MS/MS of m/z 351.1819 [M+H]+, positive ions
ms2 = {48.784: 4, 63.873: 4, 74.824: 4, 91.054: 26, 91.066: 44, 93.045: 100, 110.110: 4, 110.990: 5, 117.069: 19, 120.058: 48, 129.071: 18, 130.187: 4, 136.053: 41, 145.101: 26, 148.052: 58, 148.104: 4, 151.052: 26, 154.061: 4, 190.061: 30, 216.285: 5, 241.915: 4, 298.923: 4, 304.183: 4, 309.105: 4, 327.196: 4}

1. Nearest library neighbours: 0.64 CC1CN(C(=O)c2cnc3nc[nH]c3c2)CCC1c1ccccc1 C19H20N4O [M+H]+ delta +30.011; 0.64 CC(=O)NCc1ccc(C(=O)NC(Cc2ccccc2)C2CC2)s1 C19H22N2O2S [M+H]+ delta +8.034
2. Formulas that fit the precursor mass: C20H22N4O2 (+1.0 ppm), C17H26ClF3N2 (+2.7 ppm), C9H25ClF2N8O2 (-3.1 ppm), C19H26O6 (+4.8 ppm), C16H28ClFN2O3 (-7.5 ppm); 47 CHNOPSFCl formulas within 10 ppm
3. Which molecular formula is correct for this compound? C20H22N4O2
4. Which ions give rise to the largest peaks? 190.061 C9H8N3O2+; 148.052 C7H6N3O+; 145.101 C11H13+; 120.058 C6H6N3+; 91.054 C7H7+
5. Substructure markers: 91.054 = benzyl/tropylium
6. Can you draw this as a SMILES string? Cc1oc(-c2cnn(C)c2)nc1C(=O)NC1(C)CCCc2ccccc21
7. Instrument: Bruker timsTOF Pro 2
8. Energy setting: 60 eV
9. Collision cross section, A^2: 265.6
